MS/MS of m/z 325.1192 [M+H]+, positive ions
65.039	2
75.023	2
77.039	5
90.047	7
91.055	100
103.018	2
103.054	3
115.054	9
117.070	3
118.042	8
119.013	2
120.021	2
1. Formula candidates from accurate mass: C18H16N2O4 (+2.8 ppm), C10H20N4O6S (+4.8 ppm), C12H25N2O2PS2 (+7.5 ppm), C12H21ClN2O6 (+9.6 ppm); 61 CHNOPSFCl formulas within 10 ppm
2. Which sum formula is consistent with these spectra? C18H16N2O4
3. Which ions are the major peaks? 118.042 C8H6O+, 91.055 C7H7+, 90.047 C7H6+, 77.039 C6H5+
4. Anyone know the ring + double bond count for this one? 12
5. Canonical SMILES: C(=O)(OC)c1ccc(OCc2nnc(Cc3ccccc3)o2)cc1
6. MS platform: Bruker timsTOF Pro 2
7. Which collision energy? 60 eV
8. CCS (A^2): 183.9
